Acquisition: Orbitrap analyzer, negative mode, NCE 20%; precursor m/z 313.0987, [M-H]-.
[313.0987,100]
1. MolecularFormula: C17H15FN2O3
2. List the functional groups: amide; benzene ring; aryl fluoride
3. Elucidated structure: CC(CNC(=O)c1cccc2[nH]c(=O)oc12)c1cccc(F)c1
